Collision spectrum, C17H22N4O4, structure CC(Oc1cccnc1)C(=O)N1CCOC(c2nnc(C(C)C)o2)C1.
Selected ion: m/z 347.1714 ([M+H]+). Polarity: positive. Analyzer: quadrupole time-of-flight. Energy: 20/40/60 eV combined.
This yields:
m/z 347.172(100) 252.135(55) 224.140(6) 198.124(21) 140.071(8) 139.087(4) 127.087(3) 122.060(3) 114.056(2) 113.073(4) 112.076(11) 98.061(7) 96.045(57) 86.061(11) 78.035(3)
